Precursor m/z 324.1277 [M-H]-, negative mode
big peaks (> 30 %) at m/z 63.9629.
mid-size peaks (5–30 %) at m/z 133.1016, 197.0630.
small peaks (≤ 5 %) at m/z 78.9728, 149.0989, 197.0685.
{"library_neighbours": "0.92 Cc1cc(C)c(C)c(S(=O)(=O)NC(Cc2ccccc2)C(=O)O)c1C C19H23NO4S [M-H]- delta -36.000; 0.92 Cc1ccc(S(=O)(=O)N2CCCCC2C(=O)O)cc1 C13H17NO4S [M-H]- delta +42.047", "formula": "C16H23NO4S", "fragments": "197.0630 C10H13O2S-, 133.1016 C10H13-, 63.9629 O2S-", "smiles": "Cc1cc(C)c(C)c(S(=O)(=O)N2CCCCC2C(=O)O)c1C", "instrument": "Bruker timsTOF Pro 2", "collision_energy": "60 eV", "ccs": "175.3"}
